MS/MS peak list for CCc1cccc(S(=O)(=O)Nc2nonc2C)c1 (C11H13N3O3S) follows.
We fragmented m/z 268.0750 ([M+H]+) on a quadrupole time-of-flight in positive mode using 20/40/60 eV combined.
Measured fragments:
high (above 30% of base peak):
169.032 [C8H9O2S+], 105.070 [C8H9+], 79.054 [C6H7+], 77.039 [C6H5+]
mid (5-30%):
268.074 [C11H14N3O3S+], 211.053, 103.055 [C8H7+]
low (below 5%):
193.044, 171.029, 133.077
